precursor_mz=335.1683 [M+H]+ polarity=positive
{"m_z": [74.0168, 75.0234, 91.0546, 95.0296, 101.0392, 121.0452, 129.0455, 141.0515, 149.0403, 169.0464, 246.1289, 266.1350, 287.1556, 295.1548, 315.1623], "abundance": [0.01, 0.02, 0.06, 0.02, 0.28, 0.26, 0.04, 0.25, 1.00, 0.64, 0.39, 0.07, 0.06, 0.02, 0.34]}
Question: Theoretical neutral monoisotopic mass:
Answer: 334.1605
Question: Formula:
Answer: C17H20F2N4O
Question: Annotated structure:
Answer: CC(F)(F)c1ccc(C(=O)N2CCCC(Cn3ccnn3)C2)cc1
Question: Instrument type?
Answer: Bruker timsTOF Pro 2
Question: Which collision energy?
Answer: 20/40/60 eV combined
Question: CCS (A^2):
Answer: 180.9
